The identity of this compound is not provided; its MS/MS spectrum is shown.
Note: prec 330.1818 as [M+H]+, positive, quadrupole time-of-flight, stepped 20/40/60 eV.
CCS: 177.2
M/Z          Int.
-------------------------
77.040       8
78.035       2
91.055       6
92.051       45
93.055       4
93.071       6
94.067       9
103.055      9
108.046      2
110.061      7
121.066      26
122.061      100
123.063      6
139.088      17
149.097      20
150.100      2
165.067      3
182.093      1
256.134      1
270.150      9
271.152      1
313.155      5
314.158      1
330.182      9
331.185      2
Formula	C18H23N3O3
Groups	methoxy, urea, benzene ring, pyridine
Smiles	CCOc1cccc(C(C)NC(=O)NCc2cccnc2OC)c1
